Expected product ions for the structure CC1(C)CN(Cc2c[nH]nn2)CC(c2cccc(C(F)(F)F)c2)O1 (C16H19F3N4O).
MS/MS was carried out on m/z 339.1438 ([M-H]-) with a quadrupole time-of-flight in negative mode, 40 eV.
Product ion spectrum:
# > 30 %
81.034 [C5H5O-]	145.027 [C7H4F3-]	151.099 [C7H11N4-]	180.063 [C10H8F2N-]	187.038 [C9H6F3O-]	200.070 [C10H9F3N-]	339.145 [C16H18F3N4O-]
# 5–30 %
155.031 [C8H5F2O-]	159.042 [C8H6F3-]	160.057	165.115 [C8H13N4-]	175.038 [C8H6F3O-]	186.055 [C9H7F3N-]	240.100 [C13H13F3N-]	252.075 [C12H9F3N3-]	258.112 [C13H15F3NO-]
